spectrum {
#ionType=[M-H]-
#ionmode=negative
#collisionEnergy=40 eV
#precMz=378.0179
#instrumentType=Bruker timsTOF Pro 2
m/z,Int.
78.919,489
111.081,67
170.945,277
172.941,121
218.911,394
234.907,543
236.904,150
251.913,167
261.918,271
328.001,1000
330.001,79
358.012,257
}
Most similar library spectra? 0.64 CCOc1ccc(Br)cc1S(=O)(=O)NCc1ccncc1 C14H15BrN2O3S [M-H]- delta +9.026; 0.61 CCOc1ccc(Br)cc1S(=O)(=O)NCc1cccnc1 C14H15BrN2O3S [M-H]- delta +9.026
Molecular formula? C14H19BrFNO3S
What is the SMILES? O=S(=O)(NCC1(CO)CCCCC1)c1cc(Br)ccc1F
